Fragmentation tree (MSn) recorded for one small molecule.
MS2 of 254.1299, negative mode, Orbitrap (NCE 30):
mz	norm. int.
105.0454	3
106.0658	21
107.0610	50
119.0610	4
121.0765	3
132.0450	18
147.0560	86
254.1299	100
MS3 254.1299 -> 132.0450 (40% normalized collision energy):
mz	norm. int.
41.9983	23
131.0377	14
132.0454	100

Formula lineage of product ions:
C15H16N3O- -(C7H10N2)-> C8H6NO-
- Which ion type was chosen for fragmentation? [M-H]-
- Neutral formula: C15H17N3O
- Structural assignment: c1cccc(C)c1NC(=O)Cn1ccnc1C1CC1
- Compound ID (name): 2-(2-cyclopropyl-1H-imidazol-1-yl)-N-(2-methylphenyl)acetamide
